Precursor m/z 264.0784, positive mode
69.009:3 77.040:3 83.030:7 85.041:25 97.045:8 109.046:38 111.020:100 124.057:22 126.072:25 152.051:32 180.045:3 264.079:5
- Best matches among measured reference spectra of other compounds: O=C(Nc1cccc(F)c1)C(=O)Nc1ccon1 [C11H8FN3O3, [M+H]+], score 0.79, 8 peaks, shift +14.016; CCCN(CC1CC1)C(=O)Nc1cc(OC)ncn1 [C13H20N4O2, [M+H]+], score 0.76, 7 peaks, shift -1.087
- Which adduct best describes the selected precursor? [M+H]+
- Elemental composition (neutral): C12H10FN3O3
- Annotated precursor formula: C12H11FN3O3+
- Suggested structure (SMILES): Cc1cc(F)cc(NC(=O)C(=O)Nc2ccon2)c1
- Instrument: Bruker timsTOF Pro 2
- CE: stepped 20/40/60 eV
- CCS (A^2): 162.2
